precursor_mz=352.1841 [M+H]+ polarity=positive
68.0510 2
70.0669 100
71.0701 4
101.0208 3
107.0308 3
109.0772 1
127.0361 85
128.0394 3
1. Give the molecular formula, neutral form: C18H23F2N3O2
2. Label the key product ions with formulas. 127.0361 C7H5F2+, 70.0669 C4H8N+
3. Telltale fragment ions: 70.0669 = pyrrolinium (proline/pyrrolidine immonium)
4. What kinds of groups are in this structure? amide; urea; benzene ring; pyrrolidine; aryl fluoride
5. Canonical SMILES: CCC(NC(=O)N1CCCC1C(=O)NC1CC1)c1cc(F)ccc1F
6. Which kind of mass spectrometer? Bruker timsTOF Pro 2
7. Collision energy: 60 eV
8. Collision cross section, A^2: 187.1
